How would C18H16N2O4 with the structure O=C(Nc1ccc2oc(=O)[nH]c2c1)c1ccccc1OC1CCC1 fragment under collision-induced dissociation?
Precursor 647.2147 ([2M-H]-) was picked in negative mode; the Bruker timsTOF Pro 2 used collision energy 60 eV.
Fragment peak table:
(148.0274, 29)|(148.0317, 12)|(149.0339, 16)|(323.1040, 100)
Collision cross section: 252.6
